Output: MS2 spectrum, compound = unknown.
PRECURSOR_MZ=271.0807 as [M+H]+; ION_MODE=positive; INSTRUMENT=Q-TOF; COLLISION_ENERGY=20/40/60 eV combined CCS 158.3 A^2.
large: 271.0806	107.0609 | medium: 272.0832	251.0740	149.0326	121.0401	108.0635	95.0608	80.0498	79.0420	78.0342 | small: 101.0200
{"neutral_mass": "270.0728", "precursor_ion": "C11H10F3N4O+", "fragments": "251.0740 C11H9F2N4O+; 149.0326 C5H4F3N2+; 107.0609 C6H7N2+", "neutral_losses": "FH (hydrogen fluoride) to 251.0740", "formula": "C11H9F3N4O", "rdbe": "8", "groups": "amide; pyridine; pyrazole; trifluoromethyl", "smiles": "O=C(Cn1ccc(C(F)(F)F)n1)Nc1cccnc1"}
